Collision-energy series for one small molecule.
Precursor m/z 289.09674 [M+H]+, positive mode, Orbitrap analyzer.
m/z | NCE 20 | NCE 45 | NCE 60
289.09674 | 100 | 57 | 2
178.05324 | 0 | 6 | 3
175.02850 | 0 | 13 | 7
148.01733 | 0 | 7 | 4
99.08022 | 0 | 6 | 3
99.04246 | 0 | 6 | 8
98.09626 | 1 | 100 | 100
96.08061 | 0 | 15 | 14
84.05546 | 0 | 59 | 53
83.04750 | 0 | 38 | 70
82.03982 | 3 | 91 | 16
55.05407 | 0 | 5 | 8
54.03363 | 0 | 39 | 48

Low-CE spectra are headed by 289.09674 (C10H17N4O4S+); high-CE spectra are headed by 98.09626 (C6H12N+).
Formula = C10H16N4O4S
Smiles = Cn1nncc1S(=O)(=O)N1CCC(C)(C)C1C(=O)O
